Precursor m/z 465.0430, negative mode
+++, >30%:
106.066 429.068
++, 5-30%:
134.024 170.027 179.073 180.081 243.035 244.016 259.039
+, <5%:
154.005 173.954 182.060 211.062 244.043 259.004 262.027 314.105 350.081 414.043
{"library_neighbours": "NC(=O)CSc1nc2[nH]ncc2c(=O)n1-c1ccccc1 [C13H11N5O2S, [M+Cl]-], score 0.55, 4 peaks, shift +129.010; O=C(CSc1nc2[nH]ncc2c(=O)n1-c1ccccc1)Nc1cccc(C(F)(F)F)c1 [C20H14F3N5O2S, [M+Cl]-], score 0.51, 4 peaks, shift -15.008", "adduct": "[M+Cl]-", "formula": "C21H19ClN2O4S", "fragments": "429.068 C21H18ClN2O4S-, 244.043 C13H10NO2S-, 180.081 C13H10N-, 170.027 C7H8NO2S-, 134.024 C7H4NO2-, 106.066 C7H8N-", "neutral_losses": "ClH (hydrogen chloride) to 429.068", "smiles": "COc1ccc(NC(=O)c2ccc(Cl)c(S(=O)(=O)Nc3cccc(C)c3)c2)cc1", "instrument": "Orbitrap ID-X", "collision_energy": "merged NCE 15/20/60"}
